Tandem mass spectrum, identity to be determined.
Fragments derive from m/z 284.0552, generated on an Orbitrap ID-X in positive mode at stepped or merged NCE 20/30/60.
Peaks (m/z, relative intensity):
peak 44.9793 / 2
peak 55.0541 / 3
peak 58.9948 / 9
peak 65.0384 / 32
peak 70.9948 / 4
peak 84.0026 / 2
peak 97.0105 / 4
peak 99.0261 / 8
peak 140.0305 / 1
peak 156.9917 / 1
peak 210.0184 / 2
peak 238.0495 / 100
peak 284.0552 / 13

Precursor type [M+H]+; M(neutral) = 284.0552 - 1.0073 = 283.0479 Da.
A 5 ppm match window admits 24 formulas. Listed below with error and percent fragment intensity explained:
C13H11F2NO2S +0.2 ppm, 100%
C8H9N7O3S -2.9 ppm, 99%
C10H18ClNO2S2 +4.2 ppm, 97%
C9H18NO3PS2 +4.8 ppm, 97%
The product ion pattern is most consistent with C13H11F2NO2S (mass error +0.2 ppm, RDBE 8).
Going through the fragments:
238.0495 C12H10F2NS+, loss of formic acid (or H2O + CO) (CH2O2)
55.0541 C4H7+, loss of C9H5F2NO2S
Substructure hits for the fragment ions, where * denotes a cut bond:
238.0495 *C(C)(C)c1csc(-c2cc(F)ccc2F)n1
Taken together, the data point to CC(C)(C(=O)O)c1csc(-c2cc(F)ccc2F)n1 (C13H11F2NO2S).
